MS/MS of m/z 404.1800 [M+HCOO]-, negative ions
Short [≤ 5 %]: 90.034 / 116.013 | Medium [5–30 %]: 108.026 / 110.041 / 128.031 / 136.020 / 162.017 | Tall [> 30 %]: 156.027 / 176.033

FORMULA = C17H24F3N3O2
FRAGMENTS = 176.033 C7H5F3NO-; 162.017 C6H3F3NO-; 156.027 C7H4F2NO-; 136.020 C7H3FNO-; 128.031 C6H4F2N-; 116.013 C7H2NO-
SMILES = n1(CC(=O)NCC2CCCN(C(C)C)C2)cccc(C(F)(F)F)c1=O
INSTRUMENT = Bruker timsTOF Pro 2
COLLISION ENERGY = 40 eV
CCS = 193.9
